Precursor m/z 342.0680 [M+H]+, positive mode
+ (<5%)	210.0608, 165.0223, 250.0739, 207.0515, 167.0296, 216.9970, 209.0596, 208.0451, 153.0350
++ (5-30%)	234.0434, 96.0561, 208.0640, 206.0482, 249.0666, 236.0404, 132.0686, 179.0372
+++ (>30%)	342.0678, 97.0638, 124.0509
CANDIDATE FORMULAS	C14H16ClN3O3S (+1.9 ppm), C14H16ClF4NS (-6.1 ppm), C11H20ClN3O3S2 (-8.0 ppm); 108 CHNOPSFCl formulas within 10 ppm
FORMULA	C14H16ClN3O3S
FRAGMENTS	234.0434 C11H9ClN3O+, 124.0509 C5H6N3O+, 96.0561 C4H6N3+
RDBE	8
SMILES	CCS(=O)(=O)CC(=O)Nc1cc(C)nn1-c1cccc(Cl)c1
INSTRUMENT	Bruker timsTOF Pro 2
COLLISION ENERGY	20/40/60 eV combined
CCS	175.6
